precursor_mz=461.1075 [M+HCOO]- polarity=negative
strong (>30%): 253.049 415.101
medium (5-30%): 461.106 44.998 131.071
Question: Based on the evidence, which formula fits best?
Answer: C21H20O9
Question: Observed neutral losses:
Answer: CH2O2 (formic acid from the adduct) to 415.101
Question: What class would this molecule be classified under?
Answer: Phenylpropanoids and polyketides > Isoflavonoids > Isoflavonoid O-glycosides
Question: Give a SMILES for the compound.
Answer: O=c1c(-c2ccc(O)cc2)coc2cc(OC3OC(CO)C(O)C(O)C3O)ccc12
Question: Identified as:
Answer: Daidzin
Question: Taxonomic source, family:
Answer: Fabaceae
Question: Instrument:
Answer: Orbitrap ID-X
Question: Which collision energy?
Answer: NCE 15
